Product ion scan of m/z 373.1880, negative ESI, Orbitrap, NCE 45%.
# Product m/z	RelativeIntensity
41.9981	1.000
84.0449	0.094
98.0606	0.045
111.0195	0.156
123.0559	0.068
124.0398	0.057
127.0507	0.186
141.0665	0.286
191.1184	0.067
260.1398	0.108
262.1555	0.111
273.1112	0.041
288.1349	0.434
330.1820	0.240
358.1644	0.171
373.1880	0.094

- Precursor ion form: [M-H]-
- Elemental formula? C19H26N4O4
- Annotation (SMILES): COc1ccccc1N1CCC(NC(=O)CN2C(=O)NC(C)(C)C2=O)CC1
